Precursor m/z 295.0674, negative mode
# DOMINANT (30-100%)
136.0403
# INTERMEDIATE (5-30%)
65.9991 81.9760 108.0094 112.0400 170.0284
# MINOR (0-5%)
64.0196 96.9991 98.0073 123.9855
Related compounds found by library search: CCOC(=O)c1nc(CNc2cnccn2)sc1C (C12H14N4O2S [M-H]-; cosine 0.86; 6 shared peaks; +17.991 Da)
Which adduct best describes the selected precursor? [M-H]-
Formula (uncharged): C12H13FN4O2S
Structure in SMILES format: CCOC(=O)c1nc(CNc2cc(F)ncn2)sc1C
Instrument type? Bruker timsTOF Pro 2
Which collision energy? 40 eV
CCS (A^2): 171.2
